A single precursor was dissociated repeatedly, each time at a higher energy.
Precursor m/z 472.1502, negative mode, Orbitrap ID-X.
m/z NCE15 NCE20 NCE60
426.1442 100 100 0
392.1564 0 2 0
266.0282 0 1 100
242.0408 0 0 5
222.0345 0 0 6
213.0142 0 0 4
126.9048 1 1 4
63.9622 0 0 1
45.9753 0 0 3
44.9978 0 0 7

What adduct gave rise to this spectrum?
[M+HCOO]-
Label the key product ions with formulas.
426.1442 C18H22F6N3S-
Which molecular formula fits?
C18H23F6N3S
Which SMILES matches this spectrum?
FC(F)(F)c1cc(CNC(=S)NC2CCCCC2N(C)C)cc(C(F)(F)F)c1
